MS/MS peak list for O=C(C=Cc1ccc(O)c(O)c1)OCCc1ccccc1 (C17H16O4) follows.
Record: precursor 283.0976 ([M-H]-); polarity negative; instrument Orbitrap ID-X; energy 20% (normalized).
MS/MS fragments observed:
{135.0451, 6}[C8H7O2-] {161.0244, 3}[C9H5O3-] {179.0348, 30}[C9H7O4-] {283.0966, 100}[C17H15O4-]
